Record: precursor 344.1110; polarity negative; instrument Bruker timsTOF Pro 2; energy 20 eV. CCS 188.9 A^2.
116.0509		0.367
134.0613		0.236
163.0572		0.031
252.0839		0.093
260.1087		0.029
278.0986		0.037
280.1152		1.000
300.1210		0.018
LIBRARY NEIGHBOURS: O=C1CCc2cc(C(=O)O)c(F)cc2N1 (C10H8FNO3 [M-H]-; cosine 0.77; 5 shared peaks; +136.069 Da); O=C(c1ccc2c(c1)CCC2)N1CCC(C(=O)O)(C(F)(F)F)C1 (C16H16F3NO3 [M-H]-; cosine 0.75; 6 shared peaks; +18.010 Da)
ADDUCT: [M-H]-
NEUTRAL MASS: 345.1176
FORMULA: C19H17F2NO3
RDBE: 11
GROUPS: carboxylic acid; amide; benzene ring; aryl fluoride
SMILES: c1(F)cccc(F)c1C1(NC(=O)c2cccc(CC(=O)O)c2)CCC1
